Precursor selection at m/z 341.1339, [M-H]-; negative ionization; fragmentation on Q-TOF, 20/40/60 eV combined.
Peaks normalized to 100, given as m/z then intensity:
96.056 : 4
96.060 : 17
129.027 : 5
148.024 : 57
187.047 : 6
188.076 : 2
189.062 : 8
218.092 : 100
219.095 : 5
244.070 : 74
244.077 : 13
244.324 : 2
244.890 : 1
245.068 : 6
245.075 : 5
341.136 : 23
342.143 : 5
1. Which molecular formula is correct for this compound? C14H17F3N6O
2. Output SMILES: n1c(C(F)(F)F)cn2c1CCC(CNC(=O)Nc1cnn(C)c1)C2
